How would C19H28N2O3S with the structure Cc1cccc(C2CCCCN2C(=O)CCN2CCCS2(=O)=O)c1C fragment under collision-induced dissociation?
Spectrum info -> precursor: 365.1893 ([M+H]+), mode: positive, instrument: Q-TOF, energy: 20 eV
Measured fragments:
mass	Abund
134.0280	9
173.1333	100
176.0382	5
190.1596	24
193.0650	21
259.1111	3
365.1895	42
CCS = 183.4
